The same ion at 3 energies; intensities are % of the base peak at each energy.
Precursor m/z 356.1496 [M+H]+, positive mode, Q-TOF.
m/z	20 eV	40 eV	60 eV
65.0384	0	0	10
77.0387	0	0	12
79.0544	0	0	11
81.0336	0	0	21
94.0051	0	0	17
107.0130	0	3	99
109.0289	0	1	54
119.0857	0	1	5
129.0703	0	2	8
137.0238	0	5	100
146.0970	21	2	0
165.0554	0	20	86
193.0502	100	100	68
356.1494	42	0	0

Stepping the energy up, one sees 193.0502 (C10H9O4+) lose its lead to 137.0238 (C7H5O3+).
What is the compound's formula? C20H21NO5
Assigned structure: c1c(C(=O)N2CCc3ccccc3C2CO)cc(OC)c2c1OCCO2
